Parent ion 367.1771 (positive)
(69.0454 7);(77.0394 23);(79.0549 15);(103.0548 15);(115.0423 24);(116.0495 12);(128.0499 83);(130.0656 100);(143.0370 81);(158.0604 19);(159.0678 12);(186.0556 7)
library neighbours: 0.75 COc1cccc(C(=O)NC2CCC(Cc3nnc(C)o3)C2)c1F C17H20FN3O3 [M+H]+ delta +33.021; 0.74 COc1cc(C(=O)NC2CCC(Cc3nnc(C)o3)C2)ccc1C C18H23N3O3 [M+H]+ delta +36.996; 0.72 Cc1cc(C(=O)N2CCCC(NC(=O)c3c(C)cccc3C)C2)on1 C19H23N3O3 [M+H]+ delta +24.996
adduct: [M+H]+
formula: C20H22N4O3
fragments: 158.0604 C10H8NO+; 130.0656 C9H8N+; 128.0499 C9H6N+; 116.0495 C8H6N+; 115.0423 C8H5N+; 79.0549 C6H7+; 77.0394 C6H5+; 69.0454 C3H5N2+
diagnostic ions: 77.0394 = phenyl
name: rac-N-[(1R,2R)-2-hydroxy-4-[(1H-pyrazol-1-yl)methyl]cyclopentyl]-2-methoxyquinoline-4-carboxamide
smiles: COc1cc(C(=O)NC2CC(Cn3cccn3)CC2O)c2ccccc2n1
instrument: Bruker timsTOF Pro 2
collision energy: 60 eV
ccs: 192.4
